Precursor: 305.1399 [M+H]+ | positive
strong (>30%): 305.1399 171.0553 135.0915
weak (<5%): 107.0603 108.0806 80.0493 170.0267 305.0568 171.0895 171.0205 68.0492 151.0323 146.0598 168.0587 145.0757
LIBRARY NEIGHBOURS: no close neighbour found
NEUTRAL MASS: 304.1324
CANDIDATE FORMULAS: C18H16N4O (+0.7 ppm), C15H25FOS2 (-1.5 ppm), C16H21N2O2P (-4.7 ppm); 18 CHNOPSFCl formulas within 5 ppm
FORMULA: C18H16N4O
SMILES: O=C(Nc1cccc2ncccc12)c1ncnc2c1CCCC2
INSTRUMENT: Orbitrap ID-X
COLLISION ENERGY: stepped or merged NCE 20/45/60
